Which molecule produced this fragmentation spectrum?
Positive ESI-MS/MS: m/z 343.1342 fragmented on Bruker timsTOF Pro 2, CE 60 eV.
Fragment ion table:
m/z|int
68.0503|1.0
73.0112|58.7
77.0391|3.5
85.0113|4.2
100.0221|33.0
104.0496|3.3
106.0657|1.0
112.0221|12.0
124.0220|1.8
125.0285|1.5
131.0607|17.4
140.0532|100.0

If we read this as [M+H]+, the neutral should be 343.1342 - 1.0073 = 342.1269 Da.
The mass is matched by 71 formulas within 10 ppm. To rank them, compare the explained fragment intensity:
C13H19FN6O2S -1.5 ppm, 99%
C16H18N6OS +1.9 ppm, 99%
C14H23N4O2PS -3.0 ppm, 99%
C15H23ClN4OS -3.5 ppm, 99%
C8H20ClFN10S +1.0 ppm, 91%
Parsimony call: C16H18N6OS (+1.9 ppm, RDBE 11) beats C13H19FN6O2S, which covers the fragments equally but needs more heteroatom kinds.
Fragment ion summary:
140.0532 C7H10NS+, loss of C9H9N5O
104.0496 C7H6N+, loss of C9H13N5OS
100.0221 C4H6NS+, loss of C12H13N5O
77.0391 C6H5+, loss of C10H14N6OS; phenyl
Substructure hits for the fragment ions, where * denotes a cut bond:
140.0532 *C(C)(C)c1ncc(C)s1
100.0221 *c1ncc(C)s1
77.0391 *c1ccc(*)cc1
These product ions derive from Cc1cnc(C(C)(C)NC(=O)Cc2ccc(-n3cnnn3)cc2)s1, molecular formula C16H18N6OS.
